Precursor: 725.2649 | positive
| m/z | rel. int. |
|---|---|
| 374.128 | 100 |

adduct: [2M+Na]+
formula: C20H18FN3O2
fragments: 374.128 C20H18FN3NaO2+
instrument: Bruker timsTOF Pro 2
collision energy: 40 eV
ccs: 268.0
